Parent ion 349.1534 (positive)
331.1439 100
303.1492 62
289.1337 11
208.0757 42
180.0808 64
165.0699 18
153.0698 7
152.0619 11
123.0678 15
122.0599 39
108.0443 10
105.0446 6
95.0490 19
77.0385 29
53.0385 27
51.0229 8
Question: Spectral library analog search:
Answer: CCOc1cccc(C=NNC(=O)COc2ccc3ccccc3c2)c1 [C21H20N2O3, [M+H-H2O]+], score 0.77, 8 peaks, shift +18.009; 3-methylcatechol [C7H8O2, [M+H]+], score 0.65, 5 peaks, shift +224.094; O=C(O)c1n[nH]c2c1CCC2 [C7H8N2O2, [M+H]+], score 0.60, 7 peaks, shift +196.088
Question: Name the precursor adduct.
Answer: [M+H]+
Question: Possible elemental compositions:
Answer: C16H29ClN2S2 (+0.2 ppm), C12H26ClFN2O6 (-0.6 ppm), C13H24N4O5S (-1.8 ppm), C21H20N2O3 (-3.6 ppm), C17H16N8O (+4.1 ppm); 33 CHNOPSFCl formulas within 5 ppm
Question: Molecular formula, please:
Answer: C21H20N2O3
Question: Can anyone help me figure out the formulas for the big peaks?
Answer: 331.1439 C21H19N2O2+, 303.1492 C20H19N2O+, 208.0757 C14H10NO+, 180.0808 C13H10N+, 122.0599 C7H8NO+
Question: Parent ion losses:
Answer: H2O (water) to 331.1439
Question: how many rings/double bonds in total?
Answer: 13
Question: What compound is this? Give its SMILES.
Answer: CC(=NNC(=O)C(O)(c1ccccc1)c1ccccc1)c1ccc(C)o1
Question: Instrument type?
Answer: Orbitrap ID-X, MSn scans merged into one pseudo-MS2
Question: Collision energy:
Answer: stepped or merged NCE 15/20/40/60
